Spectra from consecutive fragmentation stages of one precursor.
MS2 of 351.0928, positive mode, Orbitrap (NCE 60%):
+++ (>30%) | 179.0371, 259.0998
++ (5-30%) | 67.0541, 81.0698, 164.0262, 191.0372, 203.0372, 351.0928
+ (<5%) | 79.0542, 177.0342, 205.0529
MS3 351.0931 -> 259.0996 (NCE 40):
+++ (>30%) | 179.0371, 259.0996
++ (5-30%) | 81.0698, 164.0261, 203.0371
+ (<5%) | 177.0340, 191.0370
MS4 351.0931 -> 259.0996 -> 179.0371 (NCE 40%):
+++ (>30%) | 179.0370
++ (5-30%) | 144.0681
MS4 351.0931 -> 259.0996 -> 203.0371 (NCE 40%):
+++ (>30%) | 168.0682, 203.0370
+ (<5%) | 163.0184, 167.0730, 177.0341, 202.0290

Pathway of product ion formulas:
C17H20ClN2O2S+ -(C2H4O2S)-> C15H16ClN2+ -(C6H8)-> C9H8ClN2+
C17H20ClN2O2S+ -(C2H4O2S)-> C15H16ClN2+ -(C4H8)-> C11H8ClN2+
1. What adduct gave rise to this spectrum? [M+H]+
2. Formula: C17H19ClN2O2S
3. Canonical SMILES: O=S1(=O)CCC2(CCCN(c3ccnc4cc(Cl)ccc34)C2)C1
4. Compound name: 7-(7-chloroquinolin-4-yl)-2lambda6-thia-7-azaspiro[4.5]decane-2,2-dione
